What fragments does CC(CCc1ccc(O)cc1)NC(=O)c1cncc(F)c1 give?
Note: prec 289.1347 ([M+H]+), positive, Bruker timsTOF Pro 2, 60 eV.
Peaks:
71.0290=9,
76.0182=4,
77.0385=22,
78.0339=14,
79.0541=4,
96.0244=33,
98.0401=100,
107.0494=51,
124.0198=3,
126.0355=4,
141.0463=11
CCS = 163.4
